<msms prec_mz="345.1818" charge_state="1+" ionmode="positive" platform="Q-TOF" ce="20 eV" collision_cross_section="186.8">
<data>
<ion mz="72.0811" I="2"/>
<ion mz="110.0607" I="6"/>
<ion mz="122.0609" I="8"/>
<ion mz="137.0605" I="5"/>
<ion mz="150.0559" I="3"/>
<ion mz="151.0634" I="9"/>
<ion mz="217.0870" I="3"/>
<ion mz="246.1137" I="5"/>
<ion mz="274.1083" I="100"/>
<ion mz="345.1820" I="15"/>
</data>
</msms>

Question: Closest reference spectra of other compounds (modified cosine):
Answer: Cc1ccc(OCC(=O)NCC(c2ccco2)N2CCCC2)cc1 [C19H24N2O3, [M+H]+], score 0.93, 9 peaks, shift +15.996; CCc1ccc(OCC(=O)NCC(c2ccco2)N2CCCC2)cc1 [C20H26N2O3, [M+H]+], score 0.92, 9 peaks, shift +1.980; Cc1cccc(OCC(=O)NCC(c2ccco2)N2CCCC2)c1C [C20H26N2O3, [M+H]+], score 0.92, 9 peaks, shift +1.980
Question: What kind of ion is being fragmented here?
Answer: [M+H]+
Question: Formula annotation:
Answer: C19H24N2O4
Question: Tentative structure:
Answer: COc1ccc(OCC(=O)NCC(c2ccco2)N2CCCC2)cc1
